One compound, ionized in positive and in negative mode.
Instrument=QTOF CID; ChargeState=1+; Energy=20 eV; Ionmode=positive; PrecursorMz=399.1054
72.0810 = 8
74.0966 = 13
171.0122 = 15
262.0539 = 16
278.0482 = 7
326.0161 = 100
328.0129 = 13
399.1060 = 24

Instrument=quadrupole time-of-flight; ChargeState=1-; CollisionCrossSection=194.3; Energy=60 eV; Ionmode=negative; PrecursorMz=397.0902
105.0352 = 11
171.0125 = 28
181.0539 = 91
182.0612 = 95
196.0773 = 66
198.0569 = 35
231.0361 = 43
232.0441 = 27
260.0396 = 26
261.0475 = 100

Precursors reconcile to 398.0981 from 399.1054 as [M+H]+, 398.0975 from 397.0902 as [M-H]-.
Elemental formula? C17H22N2O5S2. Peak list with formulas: from the [M+H]+ precursor, 326.0161 C13H12NO5S2+, 262.0539 C13H12NO3S+, 171.0122 C7H7O3S+, 74.0966 C4H12N+, 72.0810 C4H10N+. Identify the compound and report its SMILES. CCN(CC)S(=O)(=O)c1ccc(NS(=O)(=O)c2ccc(OC)cc2)cc1.
